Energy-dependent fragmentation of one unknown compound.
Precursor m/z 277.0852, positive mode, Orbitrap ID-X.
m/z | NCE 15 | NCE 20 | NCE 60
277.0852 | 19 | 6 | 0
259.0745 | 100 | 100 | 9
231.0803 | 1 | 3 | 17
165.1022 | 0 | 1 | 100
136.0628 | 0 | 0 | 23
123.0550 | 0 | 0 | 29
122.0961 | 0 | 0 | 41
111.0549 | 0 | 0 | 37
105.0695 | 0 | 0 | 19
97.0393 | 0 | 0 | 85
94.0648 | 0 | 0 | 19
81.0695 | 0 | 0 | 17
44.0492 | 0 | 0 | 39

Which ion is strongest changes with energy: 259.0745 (C10H15N2O4S+) at the low end, 165.1022 (C9H13N2O+) at the high end.
Adduct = [M+H]+
Formula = C10H16N2O5S
Smiles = O=C(O)CCCCC1C2NC(=O)NC2CS1(=O)=O
Name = Biotin sulfone
